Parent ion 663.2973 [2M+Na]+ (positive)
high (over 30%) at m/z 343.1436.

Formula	C17H21FN2O3
Instrument	Bruker timsTOF Pro 2
Collision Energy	60 eV
Ccs	245.9
